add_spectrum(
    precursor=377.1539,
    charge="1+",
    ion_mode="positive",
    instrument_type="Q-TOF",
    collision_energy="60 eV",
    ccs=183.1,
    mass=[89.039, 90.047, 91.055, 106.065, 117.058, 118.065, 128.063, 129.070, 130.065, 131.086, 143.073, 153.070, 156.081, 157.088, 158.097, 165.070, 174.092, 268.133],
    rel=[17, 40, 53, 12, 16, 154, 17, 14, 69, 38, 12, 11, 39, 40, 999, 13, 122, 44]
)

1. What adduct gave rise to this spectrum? [M+H]+
2. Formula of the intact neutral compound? C19H24N2O4S
3. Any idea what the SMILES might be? CN(C)Cc1ccc(S(=O)(=O)N2CC(O)C(Oc3ccccc3)C2)cc1
